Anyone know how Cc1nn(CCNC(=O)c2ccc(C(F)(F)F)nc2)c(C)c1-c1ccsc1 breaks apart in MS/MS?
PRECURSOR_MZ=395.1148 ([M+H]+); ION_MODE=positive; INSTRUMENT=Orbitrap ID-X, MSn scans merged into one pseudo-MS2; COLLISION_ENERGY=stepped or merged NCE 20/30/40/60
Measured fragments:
mz,intensity,formula
42.0338,8,C2H4N+
94.0650,11,C6H8N+
97.0105,9,
104.0130,8,C6H2NO+
112.0392,11,
114.0349,9,
138.0371,16,
144.0254,14,
145.0759,15,
146.0211,30,C6H3F3N+
146.0837,28,
164.0317,39,
174.0161,58,C7H3F3NO+
179.0637,100,C9H11N2S+
217.0584,63,C9H8F3N2O+
395.1141,44,C18H18F3N4OS+
